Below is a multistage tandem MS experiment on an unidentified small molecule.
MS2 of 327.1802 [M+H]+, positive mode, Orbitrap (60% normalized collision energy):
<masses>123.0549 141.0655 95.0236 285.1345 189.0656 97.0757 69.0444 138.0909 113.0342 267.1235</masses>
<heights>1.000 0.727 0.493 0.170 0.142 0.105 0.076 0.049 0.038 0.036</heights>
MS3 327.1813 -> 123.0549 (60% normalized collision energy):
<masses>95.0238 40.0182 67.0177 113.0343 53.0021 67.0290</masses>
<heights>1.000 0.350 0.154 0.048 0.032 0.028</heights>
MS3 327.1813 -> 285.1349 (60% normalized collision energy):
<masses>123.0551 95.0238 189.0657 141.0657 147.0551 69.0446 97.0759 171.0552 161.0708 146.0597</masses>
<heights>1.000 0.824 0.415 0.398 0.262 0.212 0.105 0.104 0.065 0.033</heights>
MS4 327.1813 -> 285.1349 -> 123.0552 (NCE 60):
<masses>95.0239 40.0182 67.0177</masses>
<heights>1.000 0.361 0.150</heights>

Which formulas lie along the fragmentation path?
C18H23N4O2+ -(C12H16N2O)-> C6H7N2O+
C18H23N4O2+ -(C3H6)-> C15H17N4O2+ -(C9H10N2O)-> C6H7N2O+
From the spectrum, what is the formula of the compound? C18H22N4O2
Resolved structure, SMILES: CCCN1C(=O)CCc2cc(NC(=O)c3ccn(CC)n3)ccc21
Assigned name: 1-ETHYL-N-(2-OXO-1-PROPYL-1,2,3,4-TETRAHYDROQUINOLIN-6-YL)-1H-PYRAZOLE-3-CARBOXAMIDE
